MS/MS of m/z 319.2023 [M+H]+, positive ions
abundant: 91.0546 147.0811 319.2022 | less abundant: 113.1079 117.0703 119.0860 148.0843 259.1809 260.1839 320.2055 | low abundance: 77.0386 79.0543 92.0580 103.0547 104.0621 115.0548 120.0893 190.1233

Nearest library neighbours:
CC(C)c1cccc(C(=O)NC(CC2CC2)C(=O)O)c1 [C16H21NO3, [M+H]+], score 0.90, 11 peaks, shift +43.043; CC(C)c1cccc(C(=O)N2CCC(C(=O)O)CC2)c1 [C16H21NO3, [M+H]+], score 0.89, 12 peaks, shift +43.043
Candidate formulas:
C18H26N2O3 (+2.1 ppm), C8H24F2N8O3 (+3.4 ppm), C12H27N6O2P (+5.4 ppm), C11H23FN8O2 (+7.0 ppm); 17 CHNOPSFCl formulas within 10 ppm
Best-fit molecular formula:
C18H26N2O3
Which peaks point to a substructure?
91.0546 = benzyl/tropylium, 77.0386 = phenyl
What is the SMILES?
CC(C)c1cccc(C(=O)N2CCN(C(C)CC(=O)O)CC2)c1
Which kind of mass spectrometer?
Bruker timsTOF Pro 2
Collision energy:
stepped 20/40/60 eV
Collision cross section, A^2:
185.8
